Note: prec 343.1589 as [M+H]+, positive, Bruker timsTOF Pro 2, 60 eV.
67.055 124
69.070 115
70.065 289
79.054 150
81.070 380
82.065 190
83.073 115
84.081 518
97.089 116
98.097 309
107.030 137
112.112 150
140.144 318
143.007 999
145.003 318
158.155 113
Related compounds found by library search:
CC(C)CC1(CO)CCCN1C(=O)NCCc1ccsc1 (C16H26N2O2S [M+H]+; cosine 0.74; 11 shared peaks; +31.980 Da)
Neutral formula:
C17H24ClFN2O2
Which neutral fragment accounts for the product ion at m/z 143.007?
C10H20N2O2
Key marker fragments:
84.081 = tetrahydropyridinium (piperidine type)
Name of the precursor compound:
N-[(4-chloro-2-fluorophenyl)methyl]-3-(hydroxymethyl)-3-(propan-2-yl)piperidine-1-carboxamide
Write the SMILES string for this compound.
CC(C)C1(CO)CCCN(C(=O)NCc2ccc(Cl)cc2F)C1
